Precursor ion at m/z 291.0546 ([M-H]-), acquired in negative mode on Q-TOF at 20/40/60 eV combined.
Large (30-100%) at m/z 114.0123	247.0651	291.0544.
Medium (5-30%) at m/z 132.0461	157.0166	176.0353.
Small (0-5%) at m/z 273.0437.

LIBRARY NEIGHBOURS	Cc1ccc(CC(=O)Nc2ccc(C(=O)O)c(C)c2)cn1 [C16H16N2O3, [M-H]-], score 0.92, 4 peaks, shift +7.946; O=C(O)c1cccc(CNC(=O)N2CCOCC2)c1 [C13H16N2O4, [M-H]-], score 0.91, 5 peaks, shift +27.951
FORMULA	C14H13ClN2O3
SMILES	Cc1ccc(C(=O)O)cc1NC(=O)c1cc(Cl)cn1C
